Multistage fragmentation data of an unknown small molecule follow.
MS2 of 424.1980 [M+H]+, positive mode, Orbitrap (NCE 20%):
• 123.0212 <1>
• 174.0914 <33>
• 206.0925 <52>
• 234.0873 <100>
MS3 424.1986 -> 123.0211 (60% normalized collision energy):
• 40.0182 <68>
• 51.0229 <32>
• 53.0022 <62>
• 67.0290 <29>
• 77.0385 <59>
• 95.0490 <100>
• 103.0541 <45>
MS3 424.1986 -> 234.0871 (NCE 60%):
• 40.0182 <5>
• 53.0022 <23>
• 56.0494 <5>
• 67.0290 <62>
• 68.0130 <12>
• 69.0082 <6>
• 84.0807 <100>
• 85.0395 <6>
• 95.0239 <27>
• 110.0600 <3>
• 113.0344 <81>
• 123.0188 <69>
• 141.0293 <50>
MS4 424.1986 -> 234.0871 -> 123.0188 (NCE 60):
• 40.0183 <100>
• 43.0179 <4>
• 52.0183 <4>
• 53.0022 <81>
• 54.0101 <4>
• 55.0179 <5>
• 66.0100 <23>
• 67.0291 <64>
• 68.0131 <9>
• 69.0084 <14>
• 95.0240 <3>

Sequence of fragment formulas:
C22H26N5O4+ -(C11H14N2O)-> C11H12N3O3+ -(C6H9NO)-> C5H3N2O2+
1. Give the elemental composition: C22H25N5O4
2. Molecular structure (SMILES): C1CN(C(C)=O)c2ccccc2C1NC(=O)C1CCCCN1C(=O)c1ccc(=O)[nH]n1
